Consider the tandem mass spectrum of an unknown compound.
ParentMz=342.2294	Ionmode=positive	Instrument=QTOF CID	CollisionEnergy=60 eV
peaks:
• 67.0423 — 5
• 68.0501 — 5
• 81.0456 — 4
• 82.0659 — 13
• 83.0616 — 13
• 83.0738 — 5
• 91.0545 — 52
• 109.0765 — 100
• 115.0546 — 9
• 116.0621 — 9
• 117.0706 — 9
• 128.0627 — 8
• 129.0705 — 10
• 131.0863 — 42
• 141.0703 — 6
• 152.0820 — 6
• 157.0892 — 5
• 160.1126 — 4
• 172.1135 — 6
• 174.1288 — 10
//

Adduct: [M+H]+
Formula: C19H27N5O
Smiles: c1ccc(C2CN(C)CC2CNC(=O)NC(C)c2ccnn2C)cc1
